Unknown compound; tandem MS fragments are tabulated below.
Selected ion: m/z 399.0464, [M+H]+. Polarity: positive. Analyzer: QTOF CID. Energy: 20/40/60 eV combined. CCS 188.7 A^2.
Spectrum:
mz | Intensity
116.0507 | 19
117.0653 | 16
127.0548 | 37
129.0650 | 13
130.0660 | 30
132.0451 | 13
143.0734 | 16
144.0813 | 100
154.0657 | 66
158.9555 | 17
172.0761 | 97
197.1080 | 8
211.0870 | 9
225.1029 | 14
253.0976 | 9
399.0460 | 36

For [M+H]+ the neutral molecule weighs 399.0464 - 1.0073 = 398.0391.
Allowing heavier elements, C18H15BrN4O2 fits at +3.2 ppm (RDBE 13).
Here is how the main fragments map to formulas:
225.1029 C14H13N2O+, loss of C4H3BrN2O
172.0761 C11H10NO+, loss of C7H6BrN3O
158.9555 C4H4BrN2+, loss of C14H12N2O2
154.0657 C11H8N+, loss of C7H8BrN3O2
144.0813 C10H10N+, loss of C8H6BrN3O2
143.0734 C10H9N+, loss of C8H7BrN3O2
130.0660 C9H8N+, loss of C9H8BrN3O2
127.0548 C10H7+, loss of C8H9BrN4O2
116.0507 C8H6N+, loss of C10H10BrN3O2
Fragment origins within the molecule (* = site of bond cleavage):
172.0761 *C(=O)N1CC2(CC2)c2ccccc21
158.9555 *Cn1cc(Br)cn1
144.0813 *N1CC2(CC2)c2ccccc21
143.0734 *N1CC2(CC2)c2ccccc21
Identified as O=C(c1cc(Cn2cc(Br)cn2)on1)N1CC2(CC2)c2ccccc21 (molecular formula C18H15BrN4O2).
